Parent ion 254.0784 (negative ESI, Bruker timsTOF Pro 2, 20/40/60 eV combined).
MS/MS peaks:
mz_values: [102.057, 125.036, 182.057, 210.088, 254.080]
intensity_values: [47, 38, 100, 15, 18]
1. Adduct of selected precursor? [M-H]-
2. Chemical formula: C10H13N3O5
3. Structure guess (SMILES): CC(C(=O)O)N(C)C(=O)c1c[nH]c(=O)n(C)c1=O
